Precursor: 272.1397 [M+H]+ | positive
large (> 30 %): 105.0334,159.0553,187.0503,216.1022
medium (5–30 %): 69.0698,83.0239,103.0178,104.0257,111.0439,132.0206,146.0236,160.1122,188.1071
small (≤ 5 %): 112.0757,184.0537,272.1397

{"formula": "C15H17N3O2", "neutral_losses": "C5H11N (piperidine) to 187.0503", "smiles": "Cc1noc(-c2ccc(C(=O)N3CCCCC3)cc2)n1", "instrument": "Orbitrap ID-X", "collision_energy": "45% (normalized)"}
